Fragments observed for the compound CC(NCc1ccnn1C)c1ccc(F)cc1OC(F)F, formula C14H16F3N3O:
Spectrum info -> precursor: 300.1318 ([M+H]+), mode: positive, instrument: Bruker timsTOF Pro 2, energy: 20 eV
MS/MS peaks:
+++, above 30% of base peak: [189.0528 [C9H8F3O+]]
++, 5-30%: [95.0612 / 112.0874 [C5H10N3+] / 149.0403 [C9H6FO+] / 169.0465 [C9H7F2O+]]
+, below 5%: [300.1328 [C14H17F3N3O+]]
CCS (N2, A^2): 164.5
